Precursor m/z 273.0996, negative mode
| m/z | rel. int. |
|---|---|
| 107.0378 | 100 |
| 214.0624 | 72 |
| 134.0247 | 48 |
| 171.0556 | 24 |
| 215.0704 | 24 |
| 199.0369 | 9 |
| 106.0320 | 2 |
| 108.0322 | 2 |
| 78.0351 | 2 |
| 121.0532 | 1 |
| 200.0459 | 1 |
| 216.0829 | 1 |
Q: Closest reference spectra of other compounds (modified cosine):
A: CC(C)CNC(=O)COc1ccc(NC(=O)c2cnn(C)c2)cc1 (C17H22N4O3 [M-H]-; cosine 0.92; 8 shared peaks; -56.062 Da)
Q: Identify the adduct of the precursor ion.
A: [M-H]-
Q: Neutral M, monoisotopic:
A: 274.1066
Q: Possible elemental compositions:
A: C13H14N4O3 (+1.0 ppm), C13H22O2S2 (+2.8 ppm), C8H15ClN8O (+4.2 ppm), C10H20F2O4S (+6.7 ppm); 27 CHNOPSFCl formulas within 10 ppm
Q: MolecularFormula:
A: C13H14N4O3
Q: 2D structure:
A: Cn1cc(C(=O)Nc2ccc(OCC(N)=O)cc2)cn1
Q: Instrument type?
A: Bruker timsTOF Pro 2
Q: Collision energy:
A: 40 eV
Q: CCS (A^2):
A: 171.3
